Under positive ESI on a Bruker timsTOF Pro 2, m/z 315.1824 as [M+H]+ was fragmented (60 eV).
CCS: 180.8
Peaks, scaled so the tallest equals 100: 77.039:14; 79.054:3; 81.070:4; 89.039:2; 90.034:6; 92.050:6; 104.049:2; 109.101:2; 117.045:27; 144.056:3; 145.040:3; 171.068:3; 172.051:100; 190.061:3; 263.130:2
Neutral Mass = 314.1743
Precursor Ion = C17H23N4O2+
Fragments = 172.051 C9H6N3O+, 92.050 C6H6N+, 90.034 C6H4N+, 81.070 C6H9+, 77.039 C6H5+
Diagnostic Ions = 77.039 = phenyl
Formula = C17H22N4O2
Rdbe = 9
Groups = amide; benzene ring
Smiles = CC1(C)CC(NC(=O)c2ncn(-c3ccccc3)n2)C(C)(C)O1
